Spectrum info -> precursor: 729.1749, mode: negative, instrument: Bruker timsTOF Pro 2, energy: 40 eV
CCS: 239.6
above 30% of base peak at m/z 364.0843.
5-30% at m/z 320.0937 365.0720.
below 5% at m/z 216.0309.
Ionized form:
[2M-H]-
Q: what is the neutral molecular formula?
C15H18F3NO4S
Ion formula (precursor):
C30H35F6N2O8S2-
Substructures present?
carboxylic acid; sulfonamide; benzene ring; piperidine; trifluoromethyl
Translate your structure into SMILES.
O=C(O)CCc1ccc(S(=O)(=O)N2CCCC(C(F)(F)F)C2)cc1
